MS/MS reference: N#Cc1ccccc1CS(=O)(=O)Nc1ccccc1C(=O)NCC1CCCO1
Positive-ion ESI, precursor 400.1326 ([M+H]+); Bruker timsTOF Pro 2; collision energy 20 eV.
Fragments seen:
85.065(0.03) C5H9O+ | 102.092(0.23) C5H12NO+ | 116.050(0.02) C8H6N+ | 136.064(0.12) C7H8N2O+ |
165.996(0.12) C7H4NO2S+ | 209.108(0.13) | 220.121(0.18) C12H16N2O2+ | 235.087(0.86) |
299.049(0.10) C15H11N2O3S+ | 336.171(0.09) | 382.122(0.04) C20H20N3O3S+ | 400.133(1.00) C20H22N3O4S+
